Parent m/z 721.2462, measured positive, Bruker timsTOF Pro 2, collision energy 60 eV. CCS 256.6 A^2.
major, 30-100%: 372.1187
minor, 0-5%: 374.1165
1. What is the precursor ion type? [2M+Na]+
2. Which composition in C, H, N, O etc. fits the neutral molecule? C17H23N3OS2
3. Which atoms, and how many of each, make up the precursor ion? C34H46N6NaO2S4+
